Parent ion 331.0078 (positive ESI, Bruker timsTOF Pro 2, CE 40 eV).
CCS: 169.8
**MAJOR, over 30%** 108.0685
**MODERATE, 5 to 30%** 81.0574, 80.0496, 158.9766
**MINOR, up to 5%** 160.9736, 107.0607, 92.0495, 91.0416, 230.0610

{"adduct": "[M+H]+", "formula": "C13H12Cl2N2O2S", "smiles": "Clc1cc(C)c(S(=O)(=O)Nc2cccc(C)n2)cc1Cl", "name": "4,5-dichloro-2-methyl-N-(6-methylpyridin-2-yl)benzene-1-sulfonamide"}
